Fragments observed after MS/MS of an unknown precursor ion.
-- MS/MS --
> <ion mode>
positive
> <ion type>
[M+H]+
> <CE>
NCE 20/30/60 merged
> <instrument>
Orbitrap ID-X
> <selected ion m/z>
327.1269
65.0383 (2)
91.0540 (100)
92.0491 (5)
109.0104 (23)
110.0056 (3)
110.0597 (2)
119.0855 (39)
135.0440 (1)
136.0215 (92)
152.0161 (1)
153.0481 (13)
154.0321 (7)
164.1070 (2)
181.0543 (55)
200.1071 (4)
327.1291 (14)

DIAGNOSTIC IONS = 91.0540 = benzyl/tropylium
FORMULA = C17H18N4OS
RDBE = 11
GROUPS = amide, benzene ring, thiophene
SMILES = CCC(C(=O)NCc1cn(-c2cccs2)nn1)c1ccccc1
